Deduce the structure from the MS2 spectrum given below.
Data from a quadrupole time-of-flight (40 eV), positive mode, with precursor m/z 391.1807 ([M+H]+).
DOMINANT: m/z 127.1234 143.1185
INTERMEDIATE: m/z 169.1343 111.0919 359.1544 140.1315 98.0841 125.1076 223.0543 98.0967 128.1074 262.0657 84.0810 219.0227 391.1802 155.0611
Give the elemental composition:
C19H26N4O3S
Structure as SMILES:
CCC1CN(S(=O)(=O)c2cnc(-c3ccccc3)nc2)CCN1CCOC
Putative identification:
5-{[3-ethyl-4-(2-methoxyethyl)piperazin-1-yl]sulfonyl}-2-phenylpyrimidine
